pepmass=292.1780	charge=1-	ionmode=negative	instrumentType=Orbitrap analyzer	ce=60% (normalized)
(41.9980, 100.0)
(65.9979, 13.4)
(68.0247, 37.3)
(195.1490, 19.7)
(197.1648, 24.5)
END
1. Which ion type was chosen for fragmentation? [M-H]-
2. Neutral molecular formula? C14H23N5O2
3. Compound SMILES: CC(C)C(C)NC(=O)C1CCN(C(=O)c2cn[nH]n2)CC1
